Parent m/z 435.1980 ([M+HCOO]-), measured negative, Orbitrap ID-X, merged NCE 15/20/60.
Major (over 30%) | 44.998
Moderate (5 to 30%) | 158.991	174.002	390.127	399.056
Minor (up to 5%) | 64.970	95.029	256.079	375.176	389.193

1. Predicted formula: C18H26N6O4
2. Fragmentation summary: 389.193 C18H25N6O4-, 44.998 CHO2-
3. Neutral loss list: CH2O2 (formic acid from the adduct) to 389.193
4. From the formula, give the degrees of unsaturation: 9
5. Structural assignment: COc1ccc2nnc(CNC(=O)C3CCCN(C(=O)OC(C)(C)C)C3)n2n1
